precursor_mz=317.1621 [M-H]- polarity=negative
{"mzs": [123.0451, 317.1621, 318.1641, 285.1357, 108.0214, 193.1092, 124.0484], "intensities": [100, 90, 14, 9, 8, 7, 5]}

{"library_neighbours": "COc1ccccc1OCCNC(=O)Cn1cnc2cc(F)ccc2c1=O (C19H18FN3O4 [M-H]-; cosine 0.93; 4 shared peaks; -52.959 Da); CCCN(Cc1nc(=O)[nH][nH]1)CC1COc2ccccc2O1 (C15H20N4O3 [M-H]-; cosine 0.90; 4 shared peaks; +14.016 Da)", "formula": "C16H22N4O3", "fragments": "285.1357 C15H17N4O2-; 123.0451 C7H7O2-; 108.0214 C4H2N3O-", "rdbe": "8", "smiles": "C1C(OC)C(c2c[nH]nn2)CN1CCOc1cccc(OC)c1", "instrument": "Bruker timsTOF Pro 2", "collision_energy": "20 eV", "ccs": "175.3"}
